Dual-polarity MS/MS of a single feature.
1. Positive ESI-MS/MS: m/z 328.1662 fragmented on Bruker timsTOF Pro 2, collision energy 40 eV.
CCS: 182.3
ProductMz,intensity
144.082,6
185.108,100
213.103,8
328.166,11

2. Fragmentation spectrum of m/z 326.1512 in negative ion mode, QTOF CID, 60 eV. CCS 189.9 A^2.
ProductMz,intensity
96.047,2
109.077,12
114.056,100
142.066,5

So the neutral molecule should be 327.1589 from 328.1662 as [M+H]+, 327.1585 from 326.1512 as [M-H]-.
{"formula": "C18H21N3O3", "fragments": "from the [M+H]+ precursor, 213.103 C13H13N2O+; 185.108 C12H13N2+", "smiles": "Cc1nn(-c2ccccc2)c(C)c1CC(=O)N1CCC(C(=O)O)C1"}
